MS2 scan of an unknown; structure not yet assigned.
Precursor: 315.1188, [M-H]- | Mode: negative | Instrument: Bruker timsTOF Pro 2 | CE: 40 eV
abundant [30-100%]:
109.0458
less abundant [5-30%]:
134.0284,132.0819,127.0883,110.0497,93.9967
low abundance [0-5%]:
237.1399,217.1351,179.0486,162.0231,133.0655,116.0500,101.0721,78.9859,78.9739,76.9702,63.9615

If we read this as [M-H]-, the neutral should be 315.1188 + 1.0073 = 316.1261 Da.
Candidates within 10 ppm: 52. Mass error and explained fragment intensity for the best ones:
C12H15F3N6O +0.4 ppm, 91%
C14H21FN2O3S +1.2 ppm, 100%
C8H22FN6O2PS +4.5 ppm, 95%
C17H20N2O2S +4.8 ppm, 100%
C14H24N2O2S2 -5.8 ppm, 96%
Candidates C14H21FN2O3S and C17H20N2O2S share identical fragment coverage; final call C14H21FN2O3S (+1.2 ppm, RDBE 5).
Interpreting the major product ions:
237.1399 C13H18FN2O-, loss of CH2O2S
217.1351 C13H17N2O-, loss of CH3FO2S
134.0284 C4H8NO2S-, loss of C10H12FNO
132.0819 C9H10N-, loss of C5H10FNO3S
127.0883 C6H11N2O-, loss of C8H9FO2S
109.0458 C7H6F-, loss of C7H14N2O3S
93.9967 CH4NO2S-, loss of C13H16FNO
78.9859 CH3O2S-, loss of C13H17FN2O
78.9739 HNO2S-, loss of C14H19FNO
Fragment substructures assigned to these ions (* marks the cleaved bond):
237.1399 *NC(C)(C)C(=O)NC(C)Cc1ccccc1F
217.1351 *NC(C)(C)C(=O)NC(C)Cc1ccccc1*
134.0284 *C(C)(C)NS(C)(=O)=O
132.0819 *NC(C)Cc1ccccc1*
It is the C14H21FN2O3S compound drawn as CS(=O)(=O)NC(C)(C)C(=O)NC(C)Cc1ccccc1F.
